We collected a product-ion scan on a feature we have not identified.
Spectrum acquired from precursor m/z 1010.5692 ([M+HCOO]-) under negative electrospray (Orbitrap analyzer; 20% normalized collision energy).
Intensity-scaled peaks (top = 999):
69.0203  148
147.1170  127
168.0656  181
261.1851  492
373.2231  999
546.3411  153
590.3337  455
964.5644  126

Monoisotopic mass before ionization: 965.5725
Looking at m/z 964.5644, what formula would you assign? C52H78N5O12-
Which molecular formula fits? C52H79N5O12
Index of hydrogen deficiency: 16
Candidate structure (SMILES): COC1CC2CCC(C)C(O)(O2)C(=O)C(=O)N2CCCCC2C(=O)OC(C(C)CC2CCC(n3ncnn3)C(OC)C2)CC(=O)C(C)C=C(C)C(O)C(OC)C(=O)C(C)CC(C)C=CC=CC=C1C
Structure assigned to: 42-(2-Tetrazolyl)rapamycin
